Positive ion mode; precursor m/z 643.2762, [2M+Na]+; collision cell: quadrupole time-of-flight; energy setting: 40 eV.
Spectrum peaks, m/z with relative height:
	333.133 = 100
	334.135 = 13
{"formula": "C17H18N4O2", "rdbe": "11"}
